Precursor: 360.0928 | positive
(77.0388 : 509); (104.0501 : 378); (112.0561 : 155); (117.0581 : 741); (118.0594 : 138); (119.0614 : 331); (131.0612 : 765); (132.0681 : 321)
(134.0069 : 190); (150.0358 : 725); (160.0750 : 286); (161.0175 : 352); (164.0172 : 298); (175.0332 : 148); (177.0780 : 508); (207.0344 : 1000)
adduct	[M+H]+
candidate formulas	C16H14FN5O2S (+0.8 ppm), C10H16F3N5O4S (-5.5 ppm), C20H16ClF2NO (-9.3 ppm); 107 CHNOPSFCl formulas within 10 ppm
formula	C16H14FN5O2S
groups	amide, benzene ring, aryl fluoride
smiles	O=C(CS(=O)Cc1nnnn1-c1ccccc1)Nc1cccc(F)c1
instrument	Bruker timsTOF Pro 2
collision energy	20/40/60 eV combined
ccs	178.6
